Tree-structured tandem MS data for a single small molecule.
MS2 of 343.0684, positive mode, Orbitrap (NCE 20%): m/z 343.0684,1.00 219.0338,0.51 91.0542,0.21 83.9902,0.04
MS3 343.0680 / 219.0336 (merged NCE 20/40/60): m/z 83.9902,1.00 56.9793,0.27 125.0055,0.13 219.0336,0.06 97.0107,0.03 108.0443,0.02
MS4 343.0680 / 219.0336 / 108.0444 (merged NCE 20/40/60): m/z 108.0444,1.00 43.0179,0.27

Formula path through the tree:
C16H15N4OS2+, minus C7H8S gives C9H7N4OS+
{"adduct": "[M+H]+", "formula": "C16H14N4OS2", "smiles": "Cc1occc1-c1nn2c(CSCc3ccccc3)nnc2s1"}
